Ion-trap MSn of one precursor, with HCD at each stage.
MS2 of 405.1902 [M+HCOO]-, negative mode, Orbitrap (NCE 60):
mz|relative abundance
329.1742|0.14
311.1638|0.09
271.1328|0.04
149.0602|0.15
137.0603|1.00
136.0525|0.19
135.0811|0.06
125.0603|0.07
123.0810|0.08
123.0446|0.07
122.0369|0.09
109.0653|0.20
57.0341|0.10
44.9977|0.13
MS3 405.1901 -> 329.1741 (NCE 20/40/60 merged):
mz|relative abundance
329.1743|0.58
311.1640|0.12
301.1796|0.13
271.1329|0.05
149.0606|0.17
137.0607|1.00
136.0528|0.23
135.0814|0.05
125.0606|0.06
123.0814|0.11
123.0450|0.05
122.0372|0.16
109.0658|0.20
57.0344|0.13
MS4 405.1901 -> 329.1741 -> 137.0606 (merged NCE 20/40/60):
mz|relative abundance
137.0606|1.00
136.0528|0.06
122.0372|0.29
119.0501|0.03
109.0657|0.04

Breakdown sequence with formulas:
C22H29O7- -(C2H4O3)-> C20H25O4- -(C12H16O2)-> C8H9O2-
1. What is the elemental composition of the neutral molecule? C21H28O5
2. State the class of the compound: Lipids and lipid-like molecules > Steroids and steroid derivatives > Hydroxysteroids
3. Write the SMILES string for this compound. CC12CCC(=O)C=C1CCC1C2C(=O)CC2(C)C1CCC2(O)C(=O)CO
4. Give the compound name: cortisone
